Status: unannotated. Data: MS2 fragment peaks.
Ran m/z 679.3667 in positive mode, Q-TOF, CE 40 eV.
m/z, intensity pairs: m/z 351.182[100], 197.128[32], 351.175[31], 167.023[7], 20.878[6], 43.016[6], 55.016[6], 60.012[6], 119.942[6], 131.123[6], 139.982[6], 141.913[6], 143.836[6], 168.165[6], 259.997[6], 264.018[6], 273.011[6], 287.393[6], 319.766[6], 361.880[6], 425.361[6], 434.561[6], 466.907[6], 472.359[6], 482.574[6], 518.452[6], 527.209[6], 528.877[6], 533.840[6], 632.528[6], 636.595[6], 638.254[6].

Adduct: [2M+Na]+
Top-ranked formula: C18H24N4O2
Annotation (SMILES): CCn1nc(C)c(C(=O)N2CCC(c3cccnc3OC)C2)c1C
Give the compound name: 3-[1-(1-ethyl-3,5-dimethyl-1H-pyrazole-4-carbonyl)pyrrolidin-3-yl]-2-methoxypyridine
